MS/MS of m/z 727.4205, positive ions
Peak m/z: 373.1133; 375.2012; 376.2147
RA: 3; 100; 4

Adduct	[2M+Na]+
Formula	C22H28N2O2
Precursor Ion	C44H56N4NaO4+
Instrument	Bruker timsTOF Pro 2
Collision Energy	20/40/60 eV combined
Ccs	272.7
